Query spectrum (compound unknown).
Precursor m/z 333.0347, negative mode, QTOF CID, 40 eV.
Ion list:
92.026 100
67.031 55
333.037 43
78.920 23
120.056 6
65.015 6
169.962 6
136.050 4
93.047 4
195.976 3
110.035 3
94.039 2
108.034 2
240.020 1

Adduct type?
[M-H]-
Computed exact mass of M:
334.0429
Which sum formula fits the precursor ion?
C14H14BrN4O-
Note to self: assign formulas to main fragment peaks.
195.976 C8H7BrN-, 136.050 C6H6N3O-, 120.056 C6H6N3-, 93.047 C5H5N2-, 92.026 C4H2N3-, 78.920 Br-, 67.031 C3H3N2-, 65.015 C3HN2-
Formula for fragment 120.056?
C6H6N3-
What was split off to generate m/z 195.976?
C6H7N3O
Can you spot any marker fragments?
78.920 = bromide
Molecular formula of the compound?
C14H15BrN4O
How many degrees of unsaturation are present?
9
Groups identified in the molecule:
amide, aniline nitrogen, benzene ring, pyrrolidine, pyrazole, aryl bromide
What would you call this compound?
N-[1-(2-bromophenyl)pyrrolidin-3-yl]-1H-pyrazole-4-carboxamide
Suggested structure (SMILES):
O=C(NC1CCN(c2ccccc2Br)C1)c1cn[nH]c1
